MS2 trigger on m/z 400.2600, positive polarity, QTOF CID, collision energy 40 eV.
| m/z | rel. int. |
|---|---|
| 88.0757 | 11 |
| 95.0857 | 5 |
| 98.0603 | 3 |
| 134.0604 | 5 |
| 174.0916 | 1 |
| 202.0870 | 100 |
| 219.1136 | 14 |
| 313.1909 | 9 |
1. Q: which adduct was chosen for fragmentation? [M+H]+
2. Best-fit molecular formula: C23H33N3O3
3. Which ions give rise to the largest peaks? 313.1909 C19H25N2O2+; 219.1136 C12H15N2O2+; 202.0870 C12H12NO2+; 134.0604 C8H8NO+; 95.0857 C7H11+; 88.0757 C4H10NO+
4. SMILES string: O=C(NCC1(N2CCOCC2)CCCCC1)c1ccc(CN2CCCC2=O)cc1
5. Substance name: N-{[1-(morpholin-4-yl)cyclohexyl]methyl}-4-[(2-oxopyrrolidin-1-yl)methyl]benzamide
